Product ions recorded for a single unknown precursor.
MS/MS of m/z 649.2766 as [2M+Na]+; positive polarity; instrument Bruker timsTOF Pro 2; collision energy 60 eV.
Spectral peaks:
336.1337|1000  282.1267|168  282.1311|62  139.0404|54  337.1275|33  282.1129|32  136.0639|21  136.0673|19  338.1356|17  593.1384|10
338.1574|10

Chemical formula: C17H19N3O3. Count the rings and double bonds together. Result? 10. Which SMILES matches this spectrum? COC(=O)c1cc(C(=O)NCC2CCC2)n(-c2ccccc2)n1.
